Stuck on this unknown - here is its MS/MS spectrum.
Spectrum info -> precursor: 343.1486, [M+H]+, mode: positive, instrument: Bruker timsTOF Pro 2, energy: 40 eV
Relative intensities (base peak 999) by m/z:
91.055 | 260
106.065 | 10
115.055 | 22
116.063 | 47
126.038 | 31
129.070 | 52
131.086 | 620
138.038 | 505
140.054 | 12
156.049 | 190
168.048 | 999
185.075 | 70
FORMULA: C19H22N2O2S
GROUPS: amide; benzene ring; thiazole
SMILES: C=CCC(C(=O)NCCc1nc2c(s1)COCC2)c1ccccc1
